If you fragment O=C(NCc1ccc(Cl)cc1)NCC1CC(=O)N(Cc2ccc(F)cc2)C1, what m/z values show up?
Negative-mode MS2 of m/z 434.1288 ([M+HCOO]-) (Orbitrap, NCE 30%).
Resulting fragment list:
>30% at m/z 44.9977, 388.1227 [C20H20ClFN3O2-].
5-30% at m/z 166.0056, 221.1087.
<5% at m/z 41.9980 [CNO-], 82.0292 [C4H4NO-], 247.0879.
